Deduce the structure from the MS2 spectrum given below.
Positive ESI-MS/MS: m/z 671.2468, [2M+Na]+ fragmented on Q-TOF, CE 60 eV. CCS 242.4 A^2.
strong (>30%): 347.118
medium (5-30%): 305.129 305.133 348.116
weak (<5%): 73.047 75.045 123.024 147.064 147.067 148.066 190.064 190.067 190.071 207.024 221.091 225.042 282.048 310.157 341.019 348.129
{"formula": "C16H18F2N2O3", "smiles": "O=C(C1CC(F)CN1C(=O)c1ccccc1F)N1CCOCC1"}
